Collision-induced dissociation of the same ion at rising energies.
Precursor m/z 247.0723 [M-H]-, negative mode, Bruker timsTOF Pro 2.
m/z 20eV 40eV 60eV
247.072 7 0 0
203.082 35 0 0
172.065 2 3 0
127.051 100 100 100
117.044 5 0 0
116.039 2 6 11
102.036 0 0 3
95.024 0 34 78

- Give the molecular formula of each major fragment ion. 203.082 C11H11N2O2-; 127.051 C5H7N2O2-; 116.039 C7H4N2-
- Elemental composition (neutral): C12H12N2O4
- SMILES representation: COCCc1nc(-c2ccc(C(=O)O)cc2)no1
